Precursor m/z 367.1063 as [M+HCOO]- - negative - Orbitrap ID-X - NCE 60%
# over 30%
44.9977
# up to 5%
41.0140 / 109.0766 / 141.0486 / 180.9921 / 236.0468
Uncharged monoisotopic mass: 322.1075. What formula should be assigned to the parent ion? C13H18F3N4O3S-. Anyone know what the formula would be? C12H17F3N4OS. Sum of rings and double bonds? 5. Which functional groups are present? amide, piperidine, trifluoromethyl. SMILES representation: CCCNC(=O)C1CCCN(c2nc(C(F)(F)F)ns2)C1.
